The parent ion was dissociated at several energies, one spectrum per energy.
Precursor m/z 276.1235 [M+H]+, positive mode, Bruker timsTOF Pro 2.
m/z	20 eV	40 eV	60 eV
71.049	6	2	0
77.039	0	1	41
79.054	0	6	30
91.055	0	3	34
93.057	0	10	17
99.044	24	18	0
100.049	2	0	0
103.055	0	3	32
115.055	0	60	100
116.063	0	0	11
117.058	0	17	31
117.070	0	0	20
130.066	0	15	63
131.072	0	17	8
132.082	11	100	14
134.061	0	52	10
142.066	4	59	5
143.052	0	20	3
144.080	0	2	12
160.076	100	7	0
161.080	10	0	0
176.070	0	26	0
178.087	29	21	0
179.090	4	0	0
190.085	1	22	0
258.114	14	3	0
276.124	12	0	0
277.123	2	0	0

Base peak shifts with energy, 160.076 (C10H10NO+) first, then 115.055 (C9H7+) at the top of the ramp.
fragments	258.114 C15H16NO3+, 178.087 C10H12NO2+, 160.076 C10H10NO+, 142.066 C10H8N+, 134.061 C8H8NO+, 132.082 C9H10N+, 130.066 C9H8N+, 117.070 C9H9+
formula	C15H17NO4
name	rac-(1R,2R)-2-[4-(oxolane-3-amido)phenyl]cyclopropane-1-carboxylic acid
smiles	O=C(Nc1ccc(C2CC2C(=O)O)cc1)C1CCOC1
